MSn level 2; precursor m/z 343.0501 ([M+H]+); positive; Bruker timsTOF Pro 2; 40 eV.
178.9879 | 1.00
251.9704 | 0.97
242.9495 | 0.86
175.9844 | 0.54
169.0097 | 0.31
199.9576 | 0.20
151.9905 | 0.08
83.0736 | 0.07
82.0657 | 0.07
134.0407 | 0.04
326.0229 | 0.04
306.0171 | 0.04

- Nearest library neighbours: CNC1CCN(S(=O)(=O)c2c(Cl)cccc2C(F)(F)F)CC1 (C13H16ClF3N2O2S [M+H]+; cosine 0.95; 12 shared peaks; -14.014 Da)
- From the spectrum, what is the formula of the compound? C12H14ClF3N2O2S
- Assign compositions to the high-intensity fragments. 251.9704 C8H5ClF2NO2S+, 242.9495 C7H3ClF3O2S+, 199.9576 C7H3ClNO2S+
- Identify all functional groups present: primary amine; sulfonamide; benzene ring; piperidine; trifluoromethyl; aryl chloride
- Annotation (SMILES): Clc1cccc(C(F)(F)F)c1S(=O)(=O)N1CCC(N)CC1
- Title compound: 1-[2-chloro-6-(trifluoromethyl)benzenesulfonyl]piperidin-4-amine
